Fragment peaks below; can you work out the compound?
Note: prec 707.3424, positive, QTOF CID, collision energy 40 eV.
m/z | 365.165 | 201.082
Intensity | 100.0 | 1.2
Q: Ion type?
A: [2M+Na]+
Q: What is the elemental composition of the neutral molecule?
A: C17H24F2N2O3
Q: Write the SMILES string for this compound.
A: COc1ccc(C(C)NC(=O)N2CCC(F)(F)CC2C)c(OC)c1
